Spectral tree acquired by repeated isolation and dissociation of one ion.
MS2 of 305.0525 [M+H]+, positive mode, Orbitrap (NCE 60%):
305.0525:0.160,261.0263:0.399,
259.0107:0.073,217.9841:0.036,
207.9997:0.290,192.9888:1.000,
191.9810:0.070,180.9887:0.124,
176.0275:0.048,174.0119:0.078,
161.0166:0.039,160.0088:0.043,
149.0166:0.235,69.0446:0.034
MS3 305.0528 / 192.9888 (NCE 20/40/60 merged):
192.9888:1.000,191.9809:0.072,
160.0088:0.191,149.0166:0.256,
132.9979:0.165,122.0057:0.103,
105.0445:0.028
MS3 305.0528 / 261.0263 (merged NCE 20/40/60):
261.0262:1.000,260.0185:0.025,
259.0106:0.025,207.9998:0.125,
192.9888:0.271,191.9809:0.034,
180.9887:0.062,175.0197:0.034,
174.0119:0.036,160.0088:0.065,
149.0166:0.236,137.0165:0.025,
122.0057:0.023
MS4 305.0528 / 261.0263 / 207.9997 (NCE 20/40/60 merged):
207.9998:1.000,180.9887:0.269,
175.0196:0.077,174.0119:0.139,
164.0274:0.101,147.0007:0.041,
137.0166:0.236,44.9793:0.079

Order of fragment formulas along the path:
C13H13N4OS2+, minus C2H4O gives C11H9N4S2+, minus C3H3N gives C8H6N3S2+
{"formula": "C13H12N4OS2", "smiles": "s1nc2ccc(-c3csc(N4CCOCC4)n3)cc2n1"}
